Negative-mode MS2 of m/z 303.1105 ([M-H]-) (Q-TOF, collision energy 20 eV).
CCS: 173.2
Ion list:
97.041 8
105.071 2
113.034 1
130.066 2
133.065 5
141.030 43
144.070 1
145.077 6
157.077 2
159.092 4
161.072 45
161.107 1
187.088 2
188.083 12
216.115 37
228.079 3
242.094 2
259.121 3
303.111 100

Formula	C14H16N4O4
Smiles	Cc1ccc(C)c(-n2cnc(=O)n2CC(=O)NCC(=O)O)c1
